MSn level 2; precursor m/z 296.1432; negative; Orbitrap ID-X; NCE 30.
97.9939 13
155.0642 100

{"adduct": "[M-H]-", "candidate_formulas": "C11H21F2N3O4 (+1.6 ppm), C14H23N3O2S (-2.1 ppm), C15H24NO3P (+3.7 ppm); 10 CHNOPSFCl formulas within 5 ppm", "formula": "C14H23N3O2S", "fragments": "155.0642 C7H11N2S-; 97.9939 C3H2N2S-", "groups": "alcohol; urea; thiazole", "smiles": "CC(C)(C)c1cnc(NC(=O)NC2CC(O)C2(C)C)s1"}
